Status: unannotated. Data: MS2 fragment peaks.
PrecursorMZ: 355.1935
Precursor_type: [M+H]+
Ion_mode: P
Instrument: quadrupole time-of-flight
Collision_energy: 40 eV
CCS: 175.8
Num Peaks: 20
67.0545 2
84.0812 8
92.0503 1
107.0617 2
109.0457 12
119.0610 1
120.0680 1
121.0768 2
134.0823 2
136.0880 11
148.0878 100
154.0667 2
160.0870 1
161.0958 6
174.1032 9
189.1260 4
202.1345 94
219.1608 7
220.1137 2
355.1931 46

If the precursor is [M+H]+, then M = 355.1935 - 1.0073 = 354.1862 Da.
Of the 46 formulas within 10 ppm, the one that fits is C20H23FN4O (+1.8 ppm, RDBE 11).
Product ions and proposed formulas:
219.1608 C12H19N4+, loss of C8H5FO
109.0457 C7H6F+, loss of C13H18N4O; fluorobenzyl
84.0812 C5H10N+, loss of C15H14FN3O
Verdict: N-[(1-{5H,6H,7H-cyclopenta[d]pyrimidin-4-yl}pyrrolidin-2-yl)methyl]-2-(2-fluorophenyl)acetamide, formula C20H23FN4O, SMILES O=C(Cc1ccccc1F)NCC1CCCN1c1ncnc2c1CCC2.
